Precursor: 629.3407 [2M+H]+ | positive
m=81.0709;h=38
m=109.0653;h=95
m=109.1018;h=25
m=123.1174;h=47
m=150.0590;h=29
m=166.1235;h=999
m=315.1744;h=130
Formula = C15H26N2O3S
Rdbe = 4
Groups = sulfone; urea; pyrrolidine
Smiles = C1CCC(CNC(=O)N2CC(C)C3CCCCC32)S1(=O)=O
Instrument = Bruker timsTOF Pro 2
Collision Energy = 60 eV
Ccs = 242.0
